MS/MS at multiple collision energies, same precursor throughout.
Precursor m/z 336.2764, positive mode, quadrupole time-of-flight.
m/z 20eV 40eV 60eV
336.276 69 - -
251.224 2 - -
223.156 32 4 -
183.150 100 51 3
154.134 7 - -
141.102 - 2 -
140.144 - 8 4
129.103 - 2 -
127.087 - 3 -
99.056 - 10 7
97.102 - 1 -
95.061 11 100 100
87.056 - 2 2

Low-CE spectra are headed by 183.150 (C10H19N2O+); high-CE spectra are headed by 95.061 (C5H7N2+).
{"adduct": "[M+H]+", "formula": "C18H33N5O", "smiles": "CCCN(Cc1cnn(C)c1)C(=O)NCCN1CC(C)CC(C)C1"}
